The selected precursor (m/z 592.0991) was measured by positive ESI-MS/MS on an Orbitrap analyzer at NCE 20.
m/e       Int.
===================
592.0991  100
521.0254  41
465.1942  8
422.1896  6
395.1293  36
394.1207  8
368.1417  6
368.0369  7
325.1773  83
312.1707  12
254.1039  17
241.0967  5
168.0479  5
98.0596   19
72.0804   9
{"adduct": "[M+H]+", "formula": "C23H26IN7O2S", "neutral_losses": "C4H9N (pyrrolidine) to 521.0254", "smiles": "O=C(NCCCNc1nc(Nc2cccc(NC(=O)N3CCCC3)c2)ncc1I)c1cccs1"}
